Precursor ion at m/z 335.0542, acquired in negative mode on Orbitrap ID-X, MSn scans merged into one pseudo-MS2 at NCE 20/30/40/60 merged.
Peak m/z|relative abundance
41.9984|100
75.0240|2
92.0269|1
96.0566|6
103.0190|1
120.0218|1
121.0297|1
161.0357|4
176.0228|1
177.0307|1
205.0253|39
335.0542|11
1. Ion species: [M-H]-
2. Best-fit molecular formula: C14H13ClN4O4
3. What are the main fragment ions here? 205.0253 C9H5N2O4-; 161.0357 C8H5N2O2-; 41.9984 CNO-
4. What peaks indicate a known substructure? 41.9984 = cyanate
5. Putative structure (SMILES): Cc1nn(C)c(C(=O)NNC(=O)c2ccc3c(c2)OCO3)c1Cl
